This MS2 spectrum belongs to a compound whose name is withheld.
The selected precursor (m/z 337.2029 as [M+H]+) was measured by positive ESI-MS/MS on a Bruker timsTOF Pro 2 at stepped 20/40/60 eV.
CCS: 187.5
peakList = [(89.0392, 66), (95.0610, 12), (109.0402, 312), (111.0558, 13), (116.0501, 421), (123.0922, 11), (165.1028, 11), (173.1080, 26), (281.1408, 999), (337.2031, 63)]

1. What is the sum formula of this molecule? C20H24N4O
2. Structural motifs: amide, nitrile, benzene ring, pyrazole
3. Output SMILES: C=CCN(Cc1cccc(C#N)c1)C(=O)c1cn(C(C)(C)C)nc1C
4. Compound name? 1-tert-butyl-N-[(3-cyanophenyl)methyl]-3-methyl-N-(prop-2-en-1-yl)-1H-pyrazole-4-carboxamide
